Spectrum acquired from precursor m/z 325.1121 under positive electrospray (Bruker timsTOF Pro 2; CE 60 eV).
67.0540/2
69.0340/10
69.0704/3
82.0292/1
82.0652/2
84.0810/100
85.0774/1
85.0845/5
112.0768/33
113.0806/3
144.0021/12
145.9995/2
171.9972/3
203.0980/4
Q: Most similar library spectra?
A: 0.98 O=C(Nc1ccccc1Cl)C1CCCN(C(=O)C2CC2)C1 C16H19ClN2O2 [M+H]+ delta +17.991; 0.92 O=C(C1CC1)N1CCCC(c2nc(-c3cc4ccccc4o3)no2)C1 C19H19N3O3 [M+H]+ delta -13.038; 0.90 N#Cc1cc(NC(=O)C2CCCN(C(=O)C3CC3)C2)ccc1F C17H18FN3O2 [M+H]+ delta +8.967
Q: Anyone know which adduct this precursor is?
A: [M+H]+
Q: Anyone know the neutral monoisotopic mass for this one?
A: 324.1041
Q: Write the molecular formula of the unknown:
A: C16H18ClFN2O2
Q: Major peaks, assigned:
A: 203.0980 C12H12FN2+, 171.9972 C7H4ClFNO+, 144.0021 C6H4ClFN+, 112.0768 C6H10NO+, 84.0810 C5H10N+, 69.0704 C5H9+, 69.0340 C4H5O+
Q: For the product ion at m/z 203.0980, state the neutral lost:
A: C4H7ClO2
Q: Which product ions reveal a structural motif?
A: 84.0810 = tetrahydropyridinium (piperidine type)
Q: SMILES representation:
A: c1c(NC(=O)C2CCCN(C(=O)C3CC3)C2)ccc(Cl)c1F
